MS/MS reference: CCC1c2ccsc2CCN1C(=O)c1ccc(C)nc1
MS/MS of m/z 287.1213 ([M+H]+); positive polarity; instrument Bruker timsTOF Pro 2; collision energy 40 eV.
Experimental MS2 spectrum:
92.0499 (6, C6H6N+), 93.0577 (11, C6H7N+), 94.0653 (9, C6H8N+), 120.0447 (3, C7H6NO+), 121.0765 (15, C7H9N2+), 122.0605 (19, C7H8NO+), 131.0608 (5, C8H7N2+), 149.0716 (100, C8H9N2O+), 166.0690 (10, C9H12NS+)
CCS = 171.7
